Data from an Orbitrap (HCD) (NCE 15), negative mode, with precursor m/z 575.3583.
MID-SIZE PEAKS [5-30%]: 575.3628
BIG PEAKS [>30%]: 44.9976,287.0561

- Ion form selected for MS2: [M+HCOO]-
- What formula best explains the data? C32H50O6
- What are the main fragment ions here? 44.9976 CHO2-
- Compound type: Lipids and lipid-like molecules / Prenol lipids
- What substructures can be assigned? ester, ketone, alcohol, steroid-type tetracycle
- What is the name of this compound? Alisol F 24-acetate
- Deduced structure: CC(=O)OC(C1CC(C)C2=C3CC(O)C4C5(C)CCC(=O)C(C)(C)C5CCC4(C)C3(C)CC2O1)C(C)(C)O
- Natural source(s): Phellodendron amurense
